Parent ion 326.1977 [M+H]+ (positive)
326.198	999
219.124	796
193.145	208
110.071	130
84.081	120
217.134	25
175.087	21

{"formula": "C18H23N5O", "precursor_ion": "C18H24N5O+", "fragments": "219.124 C11H15N4O+, 193.145 C10H17N4+, 110.071 C5H8N3+", "diagnostic_ions": "84.081 = tetrahydropyridinium (piperidine type)", "rdbe": "10", "smiles": "n1ccc(N(C)C2CCN(C(=O)Nc3ccccc3C)CC2)nc1", "instrument": "Orbitrap ID-X", "collision_energy": "20% (normalized)"}
